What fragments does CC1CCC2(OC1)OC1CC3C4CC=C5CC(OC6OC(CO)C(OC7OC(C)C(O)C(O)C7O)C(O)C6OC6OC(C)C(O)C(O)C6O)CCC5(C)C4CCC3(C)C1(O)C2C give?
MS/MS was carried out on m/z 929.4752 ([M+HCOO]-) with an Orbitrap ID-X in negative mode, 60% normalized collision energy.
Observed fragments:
59.0134 999
71.0134 688
73.0290 330
85.0291 388
89.0240 518
101.0240 419
113.0240 279
